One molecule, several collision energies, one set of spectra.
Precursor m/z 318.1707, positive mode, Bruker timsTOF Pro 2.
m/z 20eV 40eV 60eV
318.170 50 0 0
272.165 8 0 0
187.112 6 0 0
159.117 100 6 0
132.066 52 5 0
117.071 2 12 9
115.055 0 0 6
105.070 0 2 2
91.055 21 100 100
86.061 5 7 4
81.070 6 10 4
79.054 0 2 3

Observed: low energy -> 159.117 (C12H15+) base peak; high energy -> 91.055 (C7H7+) base peak.
{"adduct": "[M+H]+", "formula": "C18H23NO4", "smiles": "O=C(O)C1CN(C(=O)C2CCC(c3ccccc3)CC2)CCO1"}
